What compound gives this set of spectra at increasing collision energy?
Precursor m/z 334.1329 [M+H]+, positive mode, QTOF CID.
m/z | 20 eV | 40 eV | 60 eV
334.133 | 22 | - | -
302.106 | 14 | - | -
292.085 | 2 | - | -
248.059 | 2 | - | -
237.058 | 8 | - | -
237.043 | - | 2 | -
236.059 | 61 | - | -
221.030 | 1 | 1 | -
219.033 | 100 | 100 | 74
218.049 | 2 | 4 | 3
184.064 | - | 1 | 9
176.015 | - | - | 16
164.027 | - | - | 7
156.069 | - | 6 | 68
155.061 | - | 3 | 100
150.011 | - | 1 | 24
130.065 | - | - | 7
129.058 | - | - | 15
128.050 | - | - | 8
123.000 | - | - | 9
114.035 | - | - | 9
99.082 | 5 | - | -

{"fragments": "302.106 C16H17ClN3O+; 236.059 C11H11ClN3O+; 219.033 C11H8ClN2O+; 156.069 C10H8N2+", "formula": "C17H20ClN3O2", "smiles": "C1CC1C(COC)NC(=O)c1cc(C)n(-c2ccc(Cl)cc2)n1"}
